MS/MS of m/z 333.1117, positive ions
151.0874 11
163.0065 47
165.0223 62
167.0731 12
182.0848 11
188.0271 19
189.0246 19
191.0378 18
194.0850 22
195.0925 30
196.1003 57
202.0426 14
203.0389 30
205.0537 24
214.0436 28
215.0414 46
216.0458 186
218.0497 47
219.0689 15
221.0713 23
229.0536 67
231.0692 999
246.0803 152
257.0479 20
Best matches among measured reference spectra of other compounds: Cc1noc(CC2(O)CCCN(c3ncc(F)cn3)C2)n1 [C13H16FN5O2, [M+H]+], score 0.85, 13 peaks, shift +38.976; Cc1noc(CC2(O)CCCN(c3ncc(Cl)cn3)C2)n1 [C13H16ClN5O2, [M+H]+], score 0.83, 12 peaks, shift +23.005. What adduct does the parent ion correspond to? [M+H]+. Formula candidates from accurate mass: C9H17ClN10S (-0.8 ppm), C16H17ClN4O2 (+1.3 ppm), C10H17F4N4O2P (+5.7 ppm), C8H22Cl2N8S (-6.3 ppm); 82 CHNOPSFCl formulas within 10 ppm. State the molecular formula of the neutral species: C16H17ClN4O2. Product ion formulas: 246.0803 C13H13ClN3+, 231.0692 C13H12ClN2+, 229.0536 C13H10ClN2+, 218.0497 C11H9ClN3+, 203.0389 C11H8ClN2+, 196.1003 C13H12N2+, 165.0223 C8H6ClN2+, 163.0065 C8H4ClN2+. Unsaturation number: 10. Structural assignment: Cc1noc(CC2(O)CCCN(c3cc(Cl)ccc3C#N)C2)n1. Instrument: Bruker timsTOF Pro 2. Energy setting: 40 eV. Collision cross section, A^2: 171.5.
